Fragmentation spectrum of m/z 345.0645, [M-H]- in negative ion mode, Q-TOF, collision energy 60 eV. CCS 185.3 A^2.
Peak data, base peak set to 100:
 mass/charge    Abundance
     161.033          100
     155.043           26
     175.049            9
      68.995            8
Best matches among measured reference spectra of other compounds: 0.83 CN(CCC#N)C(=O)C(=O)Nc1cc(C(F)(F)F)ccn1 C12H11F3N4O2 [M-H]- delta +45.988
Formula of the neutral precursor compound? C13H13F3N4O2S
What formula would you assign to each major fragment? 175.049 C7H6F3N2-, 161.033 C6H4F3N2-, 68.995 CF3-
Groups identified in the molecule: amide; pyrazole; thiazole; trifluoromethyl
Compound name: N-[(1,3-thiazol-2-yl)methyl]-2-[3-(trifluoromethyl)-1H,4H,6H,7H-pyrano[4,3-c]pyrazol-1-yl]acetamide
Best-matching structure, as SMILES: O=C(Cn1nc(C(F)(F)F)c2c1CCOC2)NCc1nccs1
